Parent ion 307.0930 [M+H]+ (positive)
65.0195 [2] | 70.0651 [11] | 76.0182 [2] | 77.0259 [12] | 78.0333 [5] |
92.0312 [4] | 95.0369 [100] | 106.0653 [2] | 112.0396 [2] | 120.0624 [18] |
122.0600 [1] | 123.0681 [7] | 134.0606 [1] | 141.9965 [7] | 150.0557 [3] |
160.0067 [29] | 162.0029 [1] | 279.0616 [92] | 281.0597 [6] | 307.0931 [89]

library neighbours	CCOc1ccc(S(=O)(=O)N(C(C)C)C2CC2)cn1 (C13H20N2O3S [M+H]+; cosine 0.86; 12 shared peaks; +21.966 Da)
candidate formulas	C14H14N2O6 (+1.8 ppm), C7H20ClFN6S2 (-2.0 ppm), C12H16F2N2O3S (+2.5 ppm); 64 CHNOPSFCl formulas within 10 ppm
formula	C12H16F2N2O3S
fragments	279.0616 C10H13F2N2O3S+; 160.0067 C5H6NO3S+; 123.0681 C7H9NO+; 120.0624 C5H8F2N+; 95.0369 C5H5NO+; 78.0333 C5H4N+; 77.0259 C5H3N+; 70.0651 C4H8N+
neutral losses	C2H4 (ethylene) to 279.0616
groups	sulfonamide, pyridine
smiles	CCOc1ccc(S(=O)(=O)N(CC(F)F)C2CC2)cn1
name	N-cyclopropyl-N-(2,2-difluoroethyl)-6-ethoxypyridine-3-sulfonamide
instrument	Bruker timsTOF Pro 2
collision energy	stepped 20/40/60 eV
ccs	163.6
